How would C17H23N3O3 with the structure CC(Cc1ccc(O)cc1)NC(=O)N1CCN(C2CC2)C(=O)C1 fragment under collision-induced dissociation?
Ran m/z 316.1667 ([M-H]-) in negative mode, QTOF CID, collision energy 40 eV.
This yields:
316.171 97 C17H22N3O3-
182.093 577 C8H12N3O2-
176.072 261 C10H10NO2-
139.088 999 C7H11N2O-
137.071 356 C7H9N2O-
133.066 365 C9H9O-
106.042 345 C5H4N3-
99.020 169 C3H3N2O2-
93.044 142 C5H5N2-
93.035 711 C6H5O-
82.029 278 C4H4NO-
70.031 397 C3H4NO-
Ion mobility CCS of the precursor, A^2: 174.3
